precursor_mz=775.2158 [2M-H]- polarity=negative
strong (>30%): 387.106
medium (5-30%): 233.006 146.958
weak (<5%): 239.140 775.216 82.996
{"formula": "C16H24N2O5S2", "fragments": "387.106 C16H23N2O5S2-, 239.140 C12H19N2O3-, 233.006 C7H9N2O3S2-, 146.958 C4H3O2S2-", "smiles": "CC(NS(=O)(=O)c1cccs1)C(=O)NC1CCCCCCC1C(=O)O", "name": "2-[2-(thiophene-2-sulfonamido)propanamido]cyclooctane-1-carboxylic acid", "instrument": "Bruker timsTOF Pro 2", "collision_energy": "stepped 20/40/60 eV", "ccs": "256.2"}
